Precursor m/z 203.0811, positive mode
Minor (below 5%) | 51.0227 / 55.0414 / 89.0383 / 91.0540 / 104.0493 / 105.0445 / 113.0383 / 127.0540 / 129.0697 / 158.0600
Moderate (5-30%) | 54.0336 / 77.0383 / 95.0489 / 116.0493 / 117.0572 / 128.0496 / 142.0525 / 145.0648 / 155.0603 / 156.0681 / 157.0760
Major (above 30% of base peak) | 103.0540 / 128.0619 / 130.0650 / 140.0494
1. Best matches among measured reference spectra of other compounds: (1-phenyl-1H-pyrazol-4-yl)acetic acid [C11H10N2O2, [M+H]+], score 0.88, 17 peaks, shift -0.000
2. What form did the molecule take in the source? [M+H]+
3. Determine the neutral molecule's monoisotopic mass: 202.0742
4. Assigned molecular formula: C11H10N2O2
5. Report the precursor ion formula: C11H11N2O2+
6. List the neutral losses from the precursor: CH2O2 (formic acid (or H2O + CO)) to 157.0760
7. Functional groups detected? carboxylic acid, benzene ring, pyrazole
8. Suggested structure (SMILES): O=C(O)Cc1cn[nH]c1-c1ccccc1
9. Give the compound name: 3-(Phenyl)-1H-pyrazole-4-acetic acid
10. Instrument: Orbitrap ID-X
11. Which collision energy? NCE 60
